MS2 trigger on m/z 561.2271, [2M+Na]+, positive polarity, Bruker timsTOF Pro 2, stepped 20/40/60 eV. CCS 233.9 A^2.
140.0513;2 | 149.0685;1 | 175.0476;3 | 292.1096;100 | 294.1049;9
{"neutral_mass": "269.1198", "formula": "C12H19N3O2S", "precursor_ion": "C24H38N6NaO4S2+", "smiles": "Cc1nc(CNC(=O)NCC2CCCS2)oc1C"}
